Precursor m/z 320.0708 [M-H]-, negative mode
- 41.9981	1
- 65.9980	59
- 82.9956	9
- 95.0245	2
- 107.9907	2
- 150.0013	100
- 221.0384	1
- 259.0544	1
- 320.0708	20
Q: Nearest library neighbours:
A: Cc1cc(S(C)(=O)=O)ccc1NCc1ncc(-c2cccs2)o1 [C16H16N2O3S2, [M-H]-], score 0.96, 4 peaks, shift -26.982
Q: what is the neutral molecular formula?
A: C14H15N3O4S
Q: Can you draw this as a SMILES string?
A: o1nc(C(=O)N2CCC(O)(C(N)=O)CC2)cc1-c1cccs1
Q: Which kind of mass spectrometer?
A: Orbitrap ID-X
Q: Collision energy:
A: stepped or merged NCE 20/30/60
